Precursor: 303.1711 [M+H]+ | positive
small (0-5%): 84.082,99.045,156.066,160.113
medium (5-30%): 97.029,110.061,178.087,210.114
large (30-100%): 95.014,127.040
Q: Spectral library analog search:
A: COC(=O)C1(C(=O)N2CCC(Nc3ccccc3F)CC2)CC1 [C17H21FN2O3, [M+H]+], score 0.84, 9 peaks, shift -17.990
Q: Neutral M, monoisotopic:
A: 302.1630
Q: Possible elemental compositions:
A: C12H25F3N2OS (-0.5 ppm), C14H23FN2O4 (-1.2 ppm), C17H22N2O3 (+2.6 ppm), C12H23ClN6O (+5.4 ppm), C17H22F4 (-6.4 ppm); 21 CHNOPSFCl formulas within 10 ppm
Q: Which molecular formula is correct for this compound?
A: C17H22N2O3
Q: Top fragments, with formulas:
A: 210.114 C11H16NO3+; 178.087 C10H12NO2+; 127.040 C6H7O3+; 97.029 C5H5O2+; 95.014 C5H3O2+
Q: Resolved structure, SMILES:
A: N1(C(=O)C2(C(=O)OC)CC2)CCCC(Nc2ccccc2)C1
Q: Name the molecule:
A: methyl 1-[3-(phenylamino)piperidine-1-carbonyl]cyclopropane-1-carboxylate
Q: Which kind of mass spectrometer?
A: Bruker timsTOF Pro 2
Q: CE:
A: 40 eV
Q: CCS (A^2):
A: 169.1
